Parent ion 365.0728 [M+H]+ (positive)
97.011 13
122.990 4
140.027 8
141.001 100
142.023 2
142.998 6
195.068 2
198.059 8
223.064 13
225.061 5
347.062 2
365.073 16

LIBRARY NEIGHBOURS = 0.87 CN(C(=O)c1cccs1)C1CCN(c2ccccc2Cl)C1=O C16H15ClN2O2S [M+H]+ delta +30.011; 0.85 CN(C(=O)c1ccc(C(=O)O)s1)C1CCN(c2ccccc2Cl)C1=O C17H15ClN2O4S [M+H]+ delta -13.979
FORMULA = C17H17ClN2O3S
FRAGMENTS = 223.064 C11H12ClN2O+; 198.059 C9H12NO2S+; 141.001 C6H5O2S+; 140.027 C7H7ClN+; 97.011 C5H5S+
NAME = 4-({[1-(2-chlorophenyl)-2-oxopyrrolidin-3-yl](methyl)amino}methyl)thiophene-2-carboxylic acid
SMILES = CN(Cc1csc(C(=O)O)c1)C1CCN(c2ccccc2Cl)C1=O
INSTRUMENT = Bruker timsTOF Pro 2
COLLISION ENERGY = stepped 20/40/60 eV
CCS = 185.8
